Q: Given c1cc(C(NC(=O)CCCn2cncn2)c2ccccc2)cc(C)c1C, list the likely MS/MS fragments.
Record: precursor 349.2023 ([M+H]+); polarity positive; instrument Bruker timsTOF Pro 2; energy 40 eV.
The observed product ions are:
>30%	180.0936, 195.1173
5-30%	165.0702
<5%	153.0702, 167.0855, 179.0856
